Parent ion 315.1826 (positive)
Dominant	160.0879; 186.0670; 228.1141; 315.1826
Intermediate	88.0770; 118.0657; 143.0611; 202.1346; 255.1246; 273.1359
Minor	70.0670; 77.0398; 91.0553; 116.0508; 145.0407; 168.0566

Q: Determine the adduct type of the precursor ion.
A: [M+H]+
Q: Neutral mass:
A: 314.1743
Q: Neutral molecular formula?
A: C17H22N4O2
Q: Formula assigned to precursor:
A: C17H23N4O2+
Q: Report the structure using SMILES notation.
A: CC(C)n1nc(-c2ccccc2)cc1NC(=O)NC1(CO)CC1
Q: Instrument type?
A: Bruker timsTOF Pro 2
Q: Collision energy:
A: stepped 20/40/60 eV
Q: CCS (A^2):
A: 180.1
